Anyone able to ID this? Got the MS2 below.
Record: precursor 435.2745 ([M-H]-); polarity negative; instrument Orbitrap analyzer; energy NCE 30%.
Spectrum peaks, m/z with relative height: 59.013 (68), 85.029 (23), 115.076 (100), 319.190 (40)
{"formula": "C25H40O6", "class": "Organic acids and derivatives > Hydroxy acids and derivatives > Medium-chain hydroxy acids and derivatives", "smiles": "C(O)(CC(=O)O)CC(O)CCC1C(C)C=CC2=CC(C)CC(OC(=O)C(C)(C)CC)C21", "name": "Simvastatin acid"}
